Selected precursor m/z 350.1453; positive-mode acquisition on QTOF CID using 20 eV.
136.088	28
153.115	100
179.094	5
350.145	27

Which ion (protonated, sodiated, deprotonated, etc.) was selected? [M+H]+
Best-fit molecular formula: C16H20FN5OS
Assigned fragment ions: 179.094 C8H11N4O+
Which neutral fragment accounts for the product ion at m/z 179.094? C8H10FNS
Predicted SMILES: Cc1nc2n(n1)CCCC2NC(=O)NCCSc1ccccc1F
Proper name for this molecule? 1-{2-[(2-fluorophenyl)sulfanyl]ethyl}-3-{2-methyl-5H,6H,7H,8H-[1,2,4]triazolo[1,5-a]pyridin-8-yl}urea
